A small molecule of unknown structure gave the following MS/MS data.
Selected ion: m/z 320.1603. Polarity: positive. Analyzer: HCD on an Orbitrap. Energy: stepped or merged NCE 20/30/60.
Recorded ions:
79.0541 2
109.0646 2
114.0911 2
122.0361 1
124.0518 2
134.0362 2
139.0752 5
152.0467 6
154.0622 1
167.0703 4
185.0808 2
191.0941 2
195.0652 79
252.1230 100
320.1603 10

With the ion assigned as [M+H]+, the free molecule has mass 320.1603 - 1.0073 = 319.1530.
18 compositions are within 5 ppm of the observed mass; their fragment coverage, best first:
C16H21N3O4 -0.6 ppm, 100%
C11H22ClN7O2 +2.1 ppm, 99%
C9H21N9O2S -2.7 ppm, 97%
C14H23F2N3OS +0.1 ppm, 94%
C11H24F3N3O2S -3.5 ppm, 94%
Fragment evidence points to C16H21N3O4; deviation -0.6 ppm, 8 rings plus double bonds.
My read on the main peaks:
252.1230 C13H18NO4+, loss of C3H4N2
195.0652 C10H11O4+, loss of C6H11N3
167.0703 C9H11O3+, loss of C7H11N3O
152.0467 C8H8O3+, loss of C8H14N3O
139.0752 C8H11O2+, loss of C8H11N3O2
In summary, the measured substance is COc1cc(C(=O)NCCCn2ccnc2)cc(OC)c1OC, of composition C16H21N3O4.
